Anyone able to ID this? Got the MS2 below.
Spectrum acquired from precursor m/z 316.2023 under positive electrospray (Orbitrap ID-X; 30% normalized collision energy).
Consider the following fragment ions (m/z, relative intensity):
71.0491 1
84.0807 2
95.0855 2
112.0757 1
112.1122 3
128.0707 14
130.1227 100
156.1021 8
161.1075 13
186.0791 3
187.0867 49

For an [M+H]+ ion, the uncharged species has mass 316.2023 - 1.0073 = 315.1950 Da.
Even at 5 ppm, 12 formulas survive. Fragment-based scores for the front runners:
C9H27FN7O2P +0.7 ppm, 85%
C18H25N3O2 +1.1 ppm, 100%
C8H23F2N9O2 +2.4 ppm, 85%
C15H26FN3O3 -2.5 ppm, 66%
C16H30NO3P -4.1 ppm, 66%
On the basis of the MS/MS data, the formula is C18H25N3O2 (+1.1 ppm; 8 rings and double bonds).
Main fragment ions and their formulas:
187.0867 C11H11N2O+, loss of C7H15NO
186.0791 C11H10N2O+, loss of C7H16NO
161.1075 C10H13N2+, loss of C8H13NO2
156.1021 C8H14NO2+, loss of C10H12N2
130.1227 C7H16NO+, loss of C11H10N2O
128.0707 C6H10NO2+, loss of C12H16N2
This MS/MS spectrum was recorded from CCn1cc(NC(=O)N2CCCCC2CCO)c2ccccc21, which has the formula C18H25N3O2.
